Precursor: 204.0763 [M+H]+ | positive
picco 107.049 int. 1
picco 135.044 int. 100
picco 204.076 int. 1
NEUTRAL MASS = 203.0695
FORMULA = C10H9N3O2
FRAGMENTS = 135.044 C8H7O2+
GROUPS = carboxylic acid; benzene ring
SMILES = O=C(O)c1cccc(Cn2ccnn2)c1
INSTRUMENT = Orbitrap ID-X
COLLISION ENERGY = 30% (normalized)
